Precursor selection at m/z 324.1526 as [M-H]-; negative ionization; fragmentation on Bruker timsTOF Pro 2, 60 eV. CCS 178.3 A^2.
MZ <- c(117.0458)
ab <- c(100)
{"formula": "C19H20FN3O", "fragments": "117.0458 C7H5N2-", "smiles": "CCCC(=O)NC(Cn1cnc2ccccc21)c1ccc(F)cc1"}
